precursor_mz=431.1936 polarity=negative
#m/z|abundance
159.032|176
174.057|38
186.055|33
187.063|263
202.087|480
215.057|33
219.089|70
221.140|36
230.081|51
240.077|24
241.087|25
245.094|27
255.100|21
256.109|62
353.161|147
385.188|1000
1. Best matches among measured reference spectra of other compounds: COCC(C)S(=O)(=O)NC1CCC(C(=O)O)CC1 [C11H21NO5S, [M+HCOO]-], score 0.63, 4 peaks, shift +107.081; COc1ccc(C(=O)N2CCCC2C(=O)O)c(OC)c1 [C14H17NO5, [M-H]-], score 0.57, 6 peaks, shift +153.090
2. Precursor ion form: [M+HCOO]-
3. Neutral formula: C20H26N4O4
4. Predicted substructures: amide, methoxy, benzene ring, pyrrolidine, pyrazole
5. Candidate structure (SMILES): COc1ccc(C(=O)N2CCCC2C(=O)NCc2cc(C)nn2C)c(OC)c1
6. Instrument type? Bruker timsTOF Pro 2
7. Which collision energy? 20/40/60 eV combined
8. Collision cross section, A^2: 207.8
